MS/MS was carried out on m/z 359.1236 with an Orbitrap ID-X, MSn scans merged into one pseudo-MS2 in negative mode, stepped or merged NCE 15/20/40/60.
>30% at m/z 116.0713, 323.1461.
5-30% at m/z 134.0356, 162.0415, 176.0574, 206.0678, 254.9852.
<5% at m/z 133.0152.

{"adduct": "[M+Cl]-", "neutral_mass": "324.1546", "precursor_ion": "C13H20ClN6O4-", "fragments": "323.1461 C13H19N6O4-; 206.0678 C8H8N5O2-; 176.0574 C7H6N5O-; 162.0415 C6H4N5O-; 134.0356 C6H4N3O-; 133.0152 C5HN4O-; 116.0713 C5H10NO2-", "neutral_losses": "ClH (hydrogen chloride) to 323.1461", "formula": "C13H20N6O4", "rdbe": "7", "class": "Amino acids, peptides, and analogues", "groups": "ester; primary amine; imidazole; pyrimidine", "smiles": "CC(C)C(N)C(=O)OCCOCn1cnc2c(=O)nc(N)[nH]c21", "name": "Valacyclovir"}
